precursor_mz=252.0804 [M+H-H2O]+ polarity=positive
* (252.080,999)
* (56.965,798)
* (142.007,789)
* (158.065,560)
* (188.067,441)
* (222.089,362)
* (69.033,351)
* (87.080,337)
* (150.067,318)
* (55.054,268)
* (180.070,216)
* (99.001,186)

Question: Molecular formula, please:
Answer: C11H15N3O3S
Question: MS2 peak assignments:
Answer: 55.054 C4H7+
Question: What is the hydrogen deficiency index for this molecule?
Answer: 6
Question: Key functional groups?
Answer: carboxylic acid; amide
Question: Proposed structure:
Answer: Cc1nnc(NC(=O)C2CCCCC2C(=O)O)s1
Question: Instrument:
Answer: Orbitrap ID-X
Question: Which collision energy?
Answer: merged NCE 20/30/60
